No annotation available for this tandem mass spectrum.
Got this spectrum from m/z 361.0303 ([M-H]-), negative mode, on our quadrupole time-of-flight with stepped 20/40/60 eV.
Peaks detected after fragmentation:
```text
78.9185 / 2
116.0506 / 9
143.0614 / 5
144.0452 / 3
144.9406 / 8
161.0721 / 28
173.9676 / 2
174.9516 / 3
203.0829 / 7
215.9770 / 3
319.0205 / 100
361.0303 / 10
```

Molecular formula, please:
C15H15BrN4O2
Please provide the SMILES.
CC(=O)N1c2ccccc2CC1C(=O)NCc1[nH]ncc1Br
